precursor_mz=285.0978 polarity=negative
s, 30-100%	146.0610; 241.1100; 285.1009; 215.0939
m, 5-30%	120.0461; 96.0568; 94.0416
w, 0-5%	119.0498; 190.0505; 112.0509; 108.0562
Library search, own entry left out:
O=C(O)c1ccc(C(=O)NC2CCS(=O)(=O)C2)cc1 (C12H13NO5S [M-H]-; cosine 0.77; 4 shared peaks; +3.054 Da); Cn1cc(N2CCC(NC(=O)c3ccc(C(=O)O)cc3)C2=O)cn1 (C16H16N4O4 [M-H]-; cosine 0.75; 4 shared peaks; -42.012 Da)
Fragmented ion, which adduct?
[M-H]-
Candidate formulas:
C8H19ClN4O5 (+2.4 ppm), C10H18F3N2O2P (-2.5 ppm), C11H18ClF3N2O (-3.1 ppm), C14H14N4O3 (-5.3 ppm); 34 CHNOPSFCl formulas within 10 ppm
Suggest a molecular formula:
C14H14N4O3
Give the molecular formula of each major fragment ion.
241.1100 C13H13N4O-, 215.0939 C11H11N4O-, 146.0610 C9H8NO-
Structure, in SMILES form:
Cc1nnc2n1CCN(C(=O)c1cccc(C(=O)O)c1)C2
Proper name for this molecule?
3-{3-methyl-5H,6H,7H,8H-[1,2,4]triazolo[4,3-a]pyrazine-7-carbonyl}benzoic acid
Instrument:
Bruker timsTOF Pro 2
Which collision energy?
20/40/60 eV combined
CCS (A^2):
171.7
